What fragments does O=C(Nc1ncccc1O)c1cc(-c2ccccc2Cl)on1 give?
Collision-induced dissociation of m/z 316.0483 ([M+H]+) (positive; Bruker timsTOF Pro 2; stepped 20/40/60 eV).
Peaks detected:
strong (>30%): 94.029 137.035 316.049
medium (5-30%): 111.000 138.995 206.001 298.038
